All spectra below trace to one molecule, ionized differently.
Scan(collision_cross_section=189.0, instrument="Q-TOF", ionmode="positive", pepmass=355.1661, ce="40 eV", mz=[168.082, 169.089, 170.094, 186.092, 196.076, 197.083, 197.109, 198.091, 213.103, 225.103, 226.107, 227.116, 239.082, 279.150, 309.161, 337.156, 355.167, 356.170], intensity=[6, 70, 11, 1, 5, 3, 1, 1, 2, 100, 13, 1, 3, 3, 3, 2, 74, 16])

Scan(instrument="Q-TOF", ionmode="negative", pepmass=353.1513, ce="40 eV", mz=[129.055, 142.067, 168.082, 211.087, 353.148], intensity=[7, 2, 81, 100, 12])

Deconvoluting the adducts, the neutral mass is 354.1588 from 355.1661 as [M+H]+; 354.1586 from 353.1513 as [M-H]-.
Q: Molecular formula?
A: C20H22N2O4
Q: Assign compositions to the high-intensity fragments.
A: from the [M+H]+ precursor, 239.082 C14H11N2O2+; 225.103 C14H13N2O+; 196.076 C13H10NO+; 169.089 C12H11N+; 168.082 C12H10N+
Q: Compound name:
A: 4-{[(2-cyclopropylquinolin-4-yl)formamido]methyl}oxane-4-carboxylic acid
Q: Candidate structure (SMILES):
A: O=C(NCC1(C(=O)O)CCOCC1)c1cc(C2CC2)nc2ccccc12
